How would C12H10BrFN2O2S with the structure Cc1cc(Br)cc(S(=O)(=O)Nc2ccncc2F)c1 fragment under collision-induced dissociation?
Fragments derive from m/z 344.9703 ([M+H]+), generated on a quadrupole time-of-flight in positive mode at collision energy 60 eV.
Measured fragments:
85.033 999
89.039 321
90.047 580
93.046 65
97.033 56
112.044 674
168.965 543 C7H6Br+
201.081 47
Collision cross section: 171.2
